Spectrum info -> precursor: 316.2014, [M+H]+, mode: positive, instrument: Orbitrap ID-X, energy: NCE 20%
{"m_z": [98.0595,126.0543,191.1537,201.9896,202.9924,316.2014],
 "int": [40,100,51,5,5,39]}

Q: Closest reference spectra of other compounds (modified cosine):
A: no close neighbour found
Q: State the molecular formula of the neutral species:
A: C18H25N3O2
Q: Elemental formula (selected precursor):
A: C18H26N3O2+
Q: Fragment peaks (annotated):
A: 191.1537 C12H19N2+, 126.0543 C6H8NO2+, 98.0595 C5H8NO+
Q: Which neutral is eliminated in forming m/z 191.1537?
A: C6H7NO2
Q: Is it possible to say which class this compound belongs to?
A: Organoheterocyclic compounds > Diazinanes > Piperazines
Q: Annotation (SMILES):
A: Cc1cccc(C)c1N1CCN(C(=O)CN2CCCC2=O)CC1
